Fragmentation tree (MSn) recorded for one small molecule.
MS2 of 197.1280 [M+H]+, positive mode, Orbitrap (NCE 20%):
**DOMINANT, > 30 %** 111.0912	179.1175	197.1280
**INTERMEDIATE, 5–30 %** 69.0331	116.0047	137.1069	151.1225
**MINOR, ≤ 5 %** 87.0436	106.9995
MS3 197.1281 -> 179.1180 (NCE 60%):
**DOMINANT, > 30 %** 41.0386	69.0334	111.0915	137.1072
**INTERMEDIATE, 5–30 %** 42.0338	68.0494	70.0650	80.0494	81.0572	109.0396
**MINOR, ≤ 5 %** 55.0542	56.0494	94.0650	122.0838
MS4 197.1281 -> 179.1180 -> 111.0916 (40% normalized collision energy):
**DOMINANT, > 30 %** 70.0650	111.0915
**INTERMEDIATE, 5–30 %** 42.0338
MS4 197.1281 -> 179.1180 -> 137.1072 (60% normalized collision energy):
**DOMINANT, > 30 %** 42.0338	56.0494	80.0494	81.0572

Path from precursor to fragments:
C10H17N2O2+ -(H2O)-> C10H15N2O+ -(C4H4O)-> C6H11N2+
C10H17N2O2+ -(H2O)-> C10H15N2O+ -(C2H2O)-> C8H13N2+
formula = C10H16N2O2
smiles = Cc1nn(C(C)CC(=O)O)c(C)c1C
